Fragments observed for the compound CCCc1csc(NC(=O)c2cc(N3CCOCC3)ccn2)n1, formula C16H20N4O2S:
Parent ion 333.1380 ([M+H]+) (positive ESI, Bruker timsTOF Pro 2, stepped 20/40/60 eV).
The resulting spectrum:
92.0503 47
93.0507 33
119.0611 33
135.0922 36
163.0875 758
165.1031 38
181.0981 52
333.1388 999
CCS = 184.0
